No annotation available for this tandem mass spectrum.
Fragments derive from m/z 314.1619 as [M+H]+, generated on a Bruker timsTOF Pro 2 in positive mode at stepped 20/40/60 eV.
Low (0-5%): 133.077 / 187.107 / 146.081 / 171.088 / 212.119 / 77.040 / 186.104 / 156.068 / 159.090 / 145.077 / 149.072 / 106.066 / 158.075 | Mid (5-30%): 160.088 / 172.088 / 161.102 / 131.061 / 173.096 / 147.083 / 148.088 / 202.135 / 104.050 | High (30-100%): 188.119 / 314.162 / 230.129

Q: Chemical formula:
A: C16H19N5O2
Q: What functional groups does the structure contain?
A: nitrile; pyridine; morpholine
Q: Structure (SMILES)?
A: C1(c2nnc(C)o2)CN(c2nc(C)cc(C)c2C#N)CC(C)O1
